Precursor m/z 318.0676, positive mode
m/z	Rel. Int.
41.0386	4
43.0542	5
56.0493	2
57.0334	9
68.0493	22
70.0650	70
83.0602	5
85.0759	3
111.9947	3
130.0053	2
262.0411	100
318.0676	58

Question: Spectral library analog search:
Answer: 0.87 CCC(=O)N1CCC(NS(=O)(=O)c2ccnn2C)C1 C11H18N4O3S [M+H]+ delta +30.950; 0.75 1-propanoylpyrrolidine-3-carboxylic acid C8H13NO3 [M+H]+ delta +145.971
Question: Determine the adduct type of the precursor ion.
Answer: [M+H]+
Question: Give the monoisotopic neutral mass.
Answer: 317.0601
Question: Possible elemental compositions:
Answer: C12H16ClN3O3S (+0.7 ppm), C10H9F6N3O2 (+1.3 ppm), C10H18ClF2N3S2 (+1.4 ppm), C16H13FNO3P (-4.4 ppm); 36 CHNOPSFCl formulas within 5 ppm
Question: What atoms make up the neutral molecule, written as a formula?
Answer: C12H16ClN3O3S
Question: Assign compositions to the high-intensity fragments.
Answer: 262.0411 C9H13ClN3O2S+, 70.0650 C4H8N+, 68.0493 C4H6N+
Question: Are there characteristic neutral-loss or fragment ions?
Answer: 70.0650 = pyrrolinium (proline/pyrrolidine immonium)
Question: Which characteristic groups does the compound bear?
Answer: amide; sulfonamide; pyridine; pyrrolidine; aryl chloride
Question: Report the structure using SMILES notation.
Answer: CCC(=O)N1CCC(NS(=O)(=O)c2cncc(Cl)c2)C1
Question: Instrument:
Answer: Orbitrap ID-X, MSn scans merged into one pseudo-MS2
Question: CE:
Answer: stepped or merged NCE 15/20/30/40/60
